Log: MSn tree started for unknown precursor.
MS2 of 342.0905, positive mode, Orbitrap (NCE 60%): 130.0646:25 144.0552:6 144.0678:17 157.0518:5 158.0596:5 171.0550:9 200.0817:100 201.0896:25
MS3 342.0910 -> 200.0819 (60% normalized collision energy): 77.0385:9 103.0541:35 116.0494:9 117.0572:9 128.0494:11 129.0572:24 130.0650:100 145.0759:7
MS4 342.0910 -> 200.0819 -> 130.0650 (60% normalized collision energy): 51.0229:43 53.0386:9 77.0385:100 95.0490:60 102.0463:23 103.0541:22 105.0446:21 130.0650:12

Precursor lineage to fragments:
C17H16N3O3S+ -(C6H6O2S)-> C11H10N3O+
Question: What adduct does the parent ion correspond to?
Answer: [M+H]+
Question: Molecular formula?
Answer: C17H15N3O3S
Question: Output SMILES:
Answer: c1ccc(S(=O)(=O)Nc2ccccc2-c2ccc(=O)n(C)n2)cc1
